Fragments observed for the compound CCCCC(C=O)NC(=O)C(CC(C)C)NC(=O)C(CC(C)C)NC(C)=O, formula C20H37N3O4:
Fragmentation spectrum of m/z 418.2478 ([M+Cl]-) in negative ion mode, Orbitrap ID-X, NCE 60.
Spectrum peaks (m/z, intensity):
100.0763 (999), 227.1755 (883), 58.0294 (731), 41.9981 (563), 225.1600 (502), 129.1028 (431), 197.1650 (288), 140.0712 (250), 130.0867 (249), 82.0657 (230), 239.1750 (206), 170.1056 (186), 199.1814 (173), 114.0922 (167), 126.0920 (164), 124.0759 (160)
